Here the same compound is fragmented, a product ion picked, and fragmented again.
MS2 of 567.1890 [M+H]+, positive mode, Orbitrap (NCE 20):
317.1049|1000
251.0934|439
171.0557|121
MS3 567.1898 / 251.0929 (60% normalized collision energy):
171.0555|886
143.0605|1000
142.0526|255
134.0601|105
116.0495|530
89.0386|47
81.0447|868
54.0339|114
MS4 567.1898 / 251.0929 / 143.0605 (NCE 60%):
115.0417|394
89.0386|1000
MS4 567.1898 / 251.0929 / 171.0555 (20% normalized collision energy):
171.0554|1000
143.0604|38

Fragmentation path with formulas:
C27H26F3N8OS+, minus C13H15F3N4S gives C14H11N4O+, minus C5H4N2O gives C9H7N2+
C27H26F3N8OS+, minus C13H15F3N4S gives C14H11N4O+, minus C4H4N2 gives C10H7N2O+
- Neutral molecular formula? C27H25F3N8OS
- Top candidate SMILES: N#Cc1cc2cc(CN3CCC(Nc4ncnc5sc(CC(F)(F)F)cc45)CC3)c(O)cc2n1Cc1cn[nH]c1
